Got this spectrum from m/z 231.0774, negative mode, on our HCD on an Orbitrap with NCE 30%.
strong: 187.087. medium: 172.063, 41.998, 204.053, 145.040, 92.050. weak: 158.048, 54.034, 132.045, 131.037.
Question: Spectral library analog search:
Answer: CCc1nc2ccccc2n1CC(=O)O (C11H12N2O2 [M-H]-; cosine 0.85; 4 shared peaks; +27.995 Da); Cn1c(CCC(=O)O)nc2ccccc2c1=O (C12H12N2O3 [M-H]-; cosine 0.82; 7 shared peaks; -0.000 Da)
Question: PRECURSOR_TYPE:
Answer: [M-H]-
Question: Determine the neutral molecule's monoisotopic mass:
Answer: 232.0848
Question: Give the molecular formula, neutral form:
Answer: C12H12N2O3
Question: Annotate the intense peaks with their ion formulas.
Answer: 187.087 C11H11N2O-, 172.063 C10H8N2O-, 41.998 CNO-
Question: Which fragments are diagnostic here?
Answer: 41.998 = cyanate
Question: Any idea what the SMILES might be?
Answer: c1cccc2c1c(=O)nc(CCC(=O)O)n2C
